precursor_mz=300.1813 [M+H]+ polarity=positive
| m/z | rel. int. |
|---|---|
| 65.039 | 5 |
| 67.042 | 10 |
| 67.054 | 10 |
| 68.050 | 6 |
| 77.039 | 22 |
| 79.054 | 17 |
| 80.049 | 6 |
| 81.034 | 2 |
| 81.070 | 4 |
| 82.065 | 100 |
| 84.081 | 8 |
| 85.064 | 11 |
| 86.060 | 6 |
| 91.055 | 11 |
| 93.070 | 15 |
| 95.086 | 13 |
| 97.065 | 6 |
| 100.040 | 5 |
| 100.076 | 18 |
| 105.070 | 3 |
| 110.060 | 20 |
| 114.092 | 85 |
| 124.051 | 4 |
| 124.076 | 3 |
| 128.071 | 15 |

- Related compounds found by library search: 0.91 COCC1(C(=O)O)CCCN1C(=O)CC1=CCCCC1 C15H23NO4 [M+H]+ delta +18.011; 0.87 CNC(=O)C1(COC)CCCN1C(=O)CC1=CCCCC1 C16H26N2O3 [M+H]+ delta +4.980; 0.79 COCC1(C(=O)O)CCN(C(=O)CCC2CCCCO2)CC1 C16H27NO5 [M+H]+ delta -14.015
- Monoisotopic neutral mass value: 299.1733
- Possible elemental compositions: C11H21F4N5 (+2.4 ppm), C15H25NO5 (+2.5 ppm), C9H26N5O4P (+6.0 ppm); 16 CHNOPSFCl formulas within 10 ppm
- Which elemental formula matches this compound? C15H25NO5
- Parent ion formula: C15H26NO5+
- Predicted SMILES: COCC1(C(=O)O)CCCN1C(=O)CCC1CCOCC1
- Instrument: Bruker timsTOF Pro 2
- Collision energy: 60 eV
- CCS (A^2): 172.4
